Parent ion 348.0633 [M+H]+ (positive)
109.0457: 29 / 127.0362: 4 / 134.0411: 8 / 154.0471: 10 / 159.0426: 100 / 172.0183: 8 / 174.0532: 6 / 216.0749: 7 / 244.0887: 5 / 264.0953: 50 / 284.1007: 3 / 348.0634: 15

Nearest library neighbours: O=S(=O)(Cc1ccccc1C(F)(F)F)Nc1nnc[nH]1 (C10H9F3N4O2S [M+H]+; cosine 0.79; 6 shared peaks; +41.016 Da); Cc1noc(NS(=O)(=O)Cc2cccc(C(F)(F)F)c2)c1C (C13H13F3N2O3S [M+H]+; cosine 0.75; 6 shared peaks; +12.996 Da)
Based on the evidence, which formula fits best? C13H12F3N3O3S
Identify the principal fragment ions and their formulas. 159.0426 C8H6F3+
Record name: N-(5-cyclopropyl-1,2,4-oxadiazol-3-yl)-1-[2-(trifluoromethyl)phenyl]methanesulfonamide
SMILES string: O=S(=O)(Cc1ccccc1C(F)(F)F)Nc1noc(C2CC2)n1
Which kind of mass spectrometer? Bruker timsTOF Pro 2
Energy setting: stepped 20/40/60 eV
